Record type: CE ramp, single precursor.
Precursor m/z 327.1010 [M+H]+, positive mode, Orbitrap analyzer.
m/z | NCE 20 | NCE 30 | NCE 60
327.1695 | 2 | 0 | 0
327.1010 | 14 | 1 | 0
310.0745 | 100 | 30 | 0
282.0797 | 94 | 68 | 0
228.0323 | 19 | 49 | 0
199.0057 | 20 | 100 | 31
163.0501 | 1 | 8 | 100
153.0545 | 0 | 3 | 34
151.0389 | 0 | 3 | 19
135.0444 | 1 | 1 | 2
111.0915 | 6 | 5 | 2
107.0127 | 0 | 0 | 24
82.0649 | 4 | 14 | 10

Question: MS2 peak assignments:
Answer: 310.0745 C14H16NO5S+; 282.0797 C13H16NO4S+; 228.0323 C9H10NO4S+; 199.0057 C8H7O4S+; 107.0127 C6H3O2+; 82.0649 C5H8N+
Question: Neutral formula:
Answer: C14H18N2O5S
Question: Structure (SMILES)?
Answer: NC(=O)C1CCN(S(=O)(=O)c2ccc3c(c2)OCCO3)CC1
